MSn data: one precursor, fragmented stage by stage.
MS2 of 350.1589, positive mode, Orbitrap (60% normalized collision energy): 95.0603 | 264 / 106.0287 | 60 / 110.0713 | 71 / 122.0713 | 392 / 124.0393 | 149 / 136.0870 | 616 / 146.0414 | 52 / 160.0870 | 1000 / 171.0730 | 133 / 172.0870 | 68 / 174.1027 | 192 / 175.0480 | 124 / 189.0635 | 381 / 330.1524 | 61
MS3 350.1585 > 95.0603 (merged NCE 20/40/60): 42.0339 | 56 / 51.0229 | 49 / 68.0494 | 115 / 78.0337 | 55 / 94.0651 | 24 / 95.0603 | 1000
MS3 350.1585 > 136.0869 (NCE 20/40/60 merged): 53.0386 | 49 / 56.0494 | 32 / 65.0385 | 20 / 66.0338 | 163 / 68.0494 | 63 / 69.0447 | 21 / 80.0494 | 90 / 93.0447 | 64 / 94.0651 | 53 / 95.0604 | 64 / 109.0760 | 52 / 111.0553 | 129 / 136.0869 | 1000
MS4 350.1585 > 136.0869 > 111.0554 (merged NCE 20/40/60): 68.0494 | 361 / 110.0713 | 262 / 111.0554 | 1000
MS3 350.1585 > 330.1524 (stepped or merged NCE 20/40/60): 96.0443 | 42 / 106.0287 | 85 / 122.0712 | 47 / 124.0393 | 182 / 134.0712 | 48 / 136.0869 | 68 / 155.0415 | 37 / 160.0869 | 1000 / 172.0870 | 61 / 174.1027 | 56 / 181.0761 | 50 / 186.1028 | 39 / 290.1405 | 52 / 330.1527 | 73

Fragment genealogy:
C17H19F3N5+ -(C12H12F3N3)-> C5H7N2+
C17H19F3N5+ -(C10H9F3N2)-> C7H10N3+
C17H19F3N5+ -(FH)-> C17H18F2N5+
1. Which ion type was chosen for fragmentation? [M+H]+
2. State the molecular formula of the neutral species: C17H18F3N5
3. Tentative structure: C1C2CN(c3nccc(C)n3)CC2CN1c1ccc(C(F)(F)F)nc1
